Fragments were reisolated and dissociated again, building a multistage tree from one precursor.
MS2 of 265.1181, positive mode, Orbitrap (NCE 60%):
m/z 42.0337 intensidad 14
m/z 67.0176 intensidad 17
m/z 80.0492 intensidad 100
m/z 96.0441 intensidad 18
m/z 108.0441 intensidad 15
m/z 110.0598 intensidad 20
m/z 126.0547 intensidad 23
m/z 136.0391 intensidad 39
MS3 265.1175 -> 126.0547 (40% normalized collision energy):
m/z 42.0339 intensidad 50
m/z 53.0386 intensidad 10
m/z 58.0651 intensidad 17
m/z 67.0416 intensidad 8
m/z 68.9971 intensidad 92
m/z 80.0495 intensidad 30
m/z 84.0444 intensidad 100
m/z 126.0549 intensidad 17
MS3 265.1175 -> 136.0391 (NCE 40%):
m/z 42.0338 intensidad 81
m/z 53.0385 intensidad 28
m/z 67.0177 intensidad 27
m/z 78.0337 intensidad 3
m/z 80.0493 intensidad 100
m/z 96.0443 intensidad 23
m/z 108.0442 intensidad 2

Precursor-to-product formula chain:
C13H17N2O4+ -(C7H9NO2)-> C6H8NO2+
C13H17N2O4+ -(C6H11NO2)-> C7H6NO2+
Adduct: [M+H]+
Formula: C13H16N2O4
Smiles: Cn1ccc(C(=O)N2CCCC(C(=O)O)C2)cc1=O
